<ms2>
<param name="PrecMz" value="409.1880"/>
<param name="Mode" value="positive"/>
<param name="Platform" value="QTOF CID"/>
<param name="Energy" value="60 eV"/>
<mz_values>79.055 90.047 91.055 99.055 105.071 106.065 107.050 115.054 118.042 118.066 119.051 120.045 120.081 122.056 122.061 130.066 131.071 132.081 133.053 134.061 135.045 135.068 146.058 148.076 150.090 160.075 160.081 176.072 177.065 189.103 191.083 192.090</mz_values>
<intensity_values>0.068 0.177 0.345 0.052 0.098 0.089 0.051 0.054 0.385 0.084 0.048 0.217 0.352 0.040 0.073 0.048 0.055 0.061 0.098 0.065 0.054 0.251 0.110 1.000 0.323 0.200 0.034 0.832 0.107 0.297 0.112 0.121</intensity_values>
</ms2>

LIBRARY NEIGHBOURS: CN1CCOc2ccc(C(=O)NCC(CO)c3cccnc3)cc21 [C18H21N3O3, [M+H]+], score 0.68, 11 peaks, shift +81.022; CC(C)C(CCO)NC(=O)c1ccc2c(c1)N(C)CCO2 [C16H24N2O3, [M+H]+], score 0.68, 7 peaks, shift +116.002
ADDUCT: [M+H]+
FORMULA: C22H24N4O4
FRAGMENTS: 176.072 C10H10NO2+, 150.090 C9H12NO+, 148.076 C9H10NO+, 120.081 C8H10N+, 91.055 C7H7+
SMILES: CN1CCOc2ccc(C(=O)NCc3ccc(C(=O)N4CCNC(=O)C4)cc3)cc21
